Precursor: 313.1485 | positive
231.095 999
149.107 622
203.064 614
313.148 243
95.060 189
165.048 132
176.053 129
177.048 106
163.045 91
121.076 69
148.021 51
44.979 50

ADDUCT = [M+H]+
NEUTRAL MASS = 312.1409
CANDIDATE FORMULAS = C17H20N4S (+1.1 ppm), C13H23ClF2N2O2 (-1.2 ppm), C14H18F2N4O2 (+4.6 ppm), C16H25ClN2S (-4.7 ppm); 16 CHNOPSFCl formulas within 5 ppm
FORMULA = C17H20N4S
FRAGMENTS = 231.095 C13H15N2S+; 203.064 C11H11N2S+; 177.048 C9H9N2S+; 176.053 C10H10NS+; 165.048 C8H9N2S+; 149.107 C9H13N2+; 121.076 C7H9N2+; 95.060 C5H7N2+
SMILES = Cc1cccc2sc(N3CCCCC3c3cnn(C)c3)nc12
INSTRUMENT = Orbitrap ID-X, MSn scans merged into one pseudo-MS2
COLLISION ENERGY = NCE 20/30/40/60 merged
